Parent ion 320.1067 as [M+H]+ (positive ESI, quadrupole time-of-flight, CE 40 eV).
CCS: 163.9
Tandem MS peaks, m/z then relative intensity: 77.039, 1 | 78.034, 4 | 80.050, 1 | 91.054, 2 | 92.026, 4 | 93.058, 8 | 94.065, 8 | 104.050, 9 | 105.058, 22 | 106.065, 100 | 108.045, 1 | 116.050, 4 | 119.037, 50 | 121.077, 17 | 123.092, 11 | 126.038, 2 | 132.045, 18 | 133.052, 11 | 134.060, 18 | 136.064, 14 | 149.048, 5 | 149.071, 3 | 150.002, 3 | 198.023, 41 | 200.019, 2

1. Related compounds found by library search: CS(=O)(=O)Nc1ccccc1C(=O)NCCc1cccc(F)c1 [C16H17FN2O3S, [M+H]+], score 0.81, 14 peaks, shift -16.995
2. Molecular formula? C15H17N3O3S
3. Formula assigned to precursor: C15H18N3O3S+
4. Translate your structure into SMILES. CS(=O)(=O)Nc1ccccc1C(=O)NCCc1ccccn1
